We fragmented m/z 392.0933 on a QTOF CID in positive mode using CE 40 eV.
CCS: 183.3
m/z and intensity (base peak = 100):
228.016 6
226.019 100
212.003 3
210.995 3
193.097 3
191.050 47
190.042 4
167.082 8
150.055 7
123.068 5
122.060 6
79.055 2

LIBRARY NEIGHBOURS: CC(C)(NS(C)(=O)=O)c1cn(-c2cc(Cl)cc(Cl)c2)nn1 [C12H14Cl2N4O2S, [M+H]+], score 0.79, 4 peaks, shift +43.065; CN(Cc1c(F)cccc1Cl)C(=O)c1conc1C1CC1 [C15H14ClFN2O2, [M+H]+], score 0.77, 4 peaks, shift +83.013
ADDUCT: [M+H]+
FORMULA: C19H19Cl2N3O2
FRAGMENTS: 226.019 C11H10Cl2N+, 190.042 C11H9ClN+, 167.082 C8H11N2O2+, 150.055 C8H8NO2+, 122.060 C7H8NO+
RDBE: 11
GROUPS: amide; benzene ring; pyridine; indole; aryl chloride
SMILES: CCc1cc(C(=O)NCCc2c(C)[nH]c3c(Cl)ccc(Cl)c23)cc(=O)[nH]1
